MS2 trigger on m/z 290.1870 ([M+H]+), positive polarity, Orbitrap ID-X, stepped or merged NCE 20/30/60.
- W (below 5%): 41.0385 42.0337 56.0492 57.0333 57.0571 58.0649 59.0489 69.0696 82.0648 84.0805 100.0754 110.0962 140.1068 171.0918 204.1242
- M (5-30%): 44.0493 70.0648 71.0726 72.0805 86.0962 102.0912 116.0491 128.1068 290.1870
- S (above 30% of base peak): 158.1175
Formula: C16H23N3O2
Smiles: CC1COCC(CO)(CNCc2ccc(C#N)cc2)N1C
